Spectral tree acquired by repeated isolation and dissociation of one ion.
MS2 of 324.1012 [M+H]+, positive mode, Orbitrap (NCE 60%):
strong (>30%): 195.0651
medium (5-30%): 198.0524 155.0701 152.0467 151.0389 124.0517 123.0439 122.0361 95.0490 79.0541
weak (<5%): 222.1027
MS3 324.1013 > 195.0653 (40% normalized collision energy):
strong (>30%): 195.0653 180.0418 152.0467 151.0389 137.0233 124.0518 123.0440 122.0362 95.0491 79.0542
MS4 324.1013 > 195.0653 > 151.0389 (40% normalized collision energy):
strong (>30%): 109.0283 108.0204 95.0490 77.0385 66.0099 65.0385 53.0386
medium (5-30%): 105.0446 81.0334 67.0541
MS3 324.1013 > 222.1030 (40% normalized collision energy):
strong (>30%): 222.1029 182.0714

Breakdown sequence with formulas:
C14H18N3O4S+ -(C4H7N3S)-> C10H11O4+ -(C2H4O)-> C8H7O3+
1. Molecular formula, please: C14H17N3O4S
2. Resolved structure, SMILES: CCc1nnc(NC(=O)c2cc(OC)c(OC)cc2OC)s1
